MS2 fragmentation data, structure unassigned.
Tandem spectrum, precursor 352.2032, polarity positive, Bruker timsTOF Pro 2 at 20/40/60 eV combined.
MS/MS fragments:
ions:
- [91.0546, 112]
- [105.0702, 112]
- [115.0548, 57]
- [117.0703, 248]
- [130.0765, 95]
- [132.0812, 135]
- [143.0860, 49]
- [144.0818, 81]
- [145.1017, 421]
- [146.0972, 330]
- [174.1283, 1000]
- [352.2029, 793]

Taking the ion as [M+H]+, the neutral mass is 352.2032 - 1.0073 = 351.1959 Da.
formula_candidates=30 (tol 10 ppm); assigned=C21H25N3O2; error=+3.5 ppm; rdbe=11
Fragment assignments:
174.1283 C12H16N+, loss of C9H10N2O2
146.0972 C10H12N+, loss of C11H14N2O2
145.1017 C11H13+, loss of C10H13N3O2
144.0818 C10H10N+, loss of C11H16N2O2
132.0812 C9H10N+, loss of C12H16N2O2
130.0765 C10H10+, loss of C11H16N3O2
117.0703 C9H9+, loss of C12H17N3O2
105.0702 C8H9+, loss of C13H17N3O2
91.0546 C7H7+, loss of C14H19N3O2; benzyl/tropylium
Cleavage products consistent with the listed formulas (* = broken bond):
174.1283 *CN1Cc2ccccc2CC1CC
145.1017 *Cc1ccccc1CC(*)CC
132.0812 *C1Cc2ccccc2CN1*
130.0765 *c1ccccc1CC(*)CC
The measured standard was N-(3-acetamidophenyl)-2-(3-ethyl-1,2,3,4-tetrahydroisoquinolin-2-yl)acetamide (C21H25N3O2), SMILES CCC1Cc2ccccc2CN1CC(=O)Nc1cccc(NC(C)=O)c1.
